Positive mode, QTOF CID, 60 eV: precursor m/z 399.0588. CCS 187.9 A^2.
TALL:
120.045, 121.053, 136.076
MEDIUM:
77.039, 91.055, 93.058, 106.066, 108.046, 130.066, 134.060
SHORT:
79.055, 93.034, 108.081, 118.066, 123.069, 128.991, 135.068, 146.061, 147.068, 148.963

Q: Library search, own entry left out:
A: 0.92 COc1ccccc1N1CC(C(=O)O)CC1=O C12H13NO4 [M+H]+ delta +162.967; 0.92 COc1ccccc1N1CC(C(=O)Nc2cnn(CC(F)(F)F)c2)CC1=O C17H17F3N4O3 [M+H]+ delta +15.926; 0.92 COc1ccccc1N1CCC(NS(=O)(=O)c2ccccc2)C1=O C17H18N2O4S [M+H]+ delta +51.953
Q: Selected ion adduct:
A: [M+H]+
Q: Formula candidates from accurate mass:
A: C18H11F5N2OS (+0.7 ppm), C17H16ClFN2O4S (+3.0 ppm), C12H16F2N4O5S2 (-3.8 ppm), C10H8ClF5N10 (-6.7 ppm); 247 CHNOPSFCl formulas within 10 ppm
Q: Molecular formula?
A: C17H16ClFN2O4S
Q: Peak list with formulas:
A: 136.076 C8H10NO+, 134.060 C8H8NO+, 130.066 C9H8N+, 120.045 C7H6NO+, 106.066 C7H8N+
Q: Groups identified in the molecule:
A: lactam, methoxy, sulfonamide, benzene ring, aryl fluoride, aryl chloride
Q: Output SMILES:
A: COc1ccccc1N1CCC(NS(=O)(=O)c2cc(Cl)ccc2F)C1=O
